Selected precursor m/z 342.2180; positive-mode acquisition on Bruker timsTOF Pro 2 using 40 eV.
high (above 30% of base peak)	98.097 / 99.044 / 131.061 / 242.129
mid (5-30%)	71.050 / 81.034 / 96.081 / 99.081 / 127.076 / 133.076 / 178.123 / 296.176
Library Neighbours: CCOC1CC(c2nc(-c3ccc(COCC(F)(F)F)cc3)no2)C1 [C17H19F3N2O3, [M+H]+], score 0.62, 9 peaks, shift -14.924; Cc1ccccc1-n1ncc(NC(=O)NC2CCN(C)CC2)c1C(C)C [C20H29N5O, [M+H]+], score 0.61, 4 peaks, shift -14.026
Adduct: [M+H]+
Neutral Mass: 341.2103
Formula: C20H27N3O2
Groups: amide, benzene ring, piperidine, imidazole
Smiles: CCOC1CC(C(=O)N2CCCC(Cn3cnc4ccccc43)C2)C1
